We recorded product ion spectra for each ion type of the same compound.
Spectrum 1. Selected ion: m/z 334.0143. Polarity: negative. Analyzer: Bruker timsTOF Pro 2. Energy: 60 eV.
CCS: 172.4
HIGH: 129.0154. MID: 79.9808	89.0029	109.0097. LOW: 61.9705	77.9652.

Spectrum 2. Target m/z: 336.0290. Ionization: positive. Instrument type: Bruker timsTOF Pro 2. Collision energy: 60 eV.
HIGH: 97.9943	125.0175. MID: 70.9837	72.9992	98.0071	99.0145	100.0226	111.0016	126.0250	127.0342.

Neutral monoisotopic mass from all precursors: 335.0216 from 334.0143 as [M-H]-, 335.0217 from 336.0290 as [M+H]+.
Provide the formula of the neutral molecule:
C11H11F2N3O3S2
Major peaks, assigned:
from the [M+H]+ precursor, 126.0250 C5H6N2S+, 111.0016 C4H3N2S+
Structure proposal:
NS(=O)(=O)c1cnc(NCCOc2ccc(F)c(F)c2)s1
